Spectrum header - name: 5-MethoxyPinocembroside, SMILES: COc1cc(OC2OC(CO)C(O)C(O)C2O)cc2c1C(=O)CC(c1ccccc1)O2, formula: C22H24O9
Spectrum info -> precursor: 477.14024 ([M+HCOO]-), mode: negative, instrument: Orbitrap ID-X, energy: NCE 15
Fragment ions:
44.99763 : 143
269.08072 : 999
477.13937 : 65
